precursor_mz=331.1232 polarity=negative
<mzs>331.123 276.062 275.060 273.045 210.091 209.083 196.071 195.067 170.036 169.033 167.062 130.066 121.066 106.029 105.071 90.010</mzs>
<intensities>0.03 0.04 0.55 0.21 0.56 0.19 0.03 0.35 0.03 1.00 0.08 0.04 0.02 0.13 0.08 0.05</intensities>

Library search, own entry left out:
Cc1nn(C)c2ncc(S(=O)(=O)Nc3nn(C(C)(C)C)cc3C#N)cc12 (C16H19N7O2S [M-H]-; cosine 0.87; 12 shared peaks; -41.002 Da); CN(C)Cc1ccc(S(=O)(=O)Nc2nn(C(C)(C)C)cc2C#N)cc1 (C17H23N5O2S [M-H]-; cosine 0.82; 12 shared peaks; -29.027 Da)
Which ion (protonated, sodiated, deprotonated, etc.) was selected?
[M-H]-
Monoisotopic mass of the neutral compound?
332.1307
What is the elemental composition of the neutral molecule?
C16H20N4O2S
What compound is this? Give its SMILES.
CCc1ccc(S(=O)(=O)Nc2nn(C(C)(C)C)cc2C#N)cc1
MS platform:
Bruker timsTOF Pro 2
Which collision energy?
40 eV
CCS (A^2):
182.3
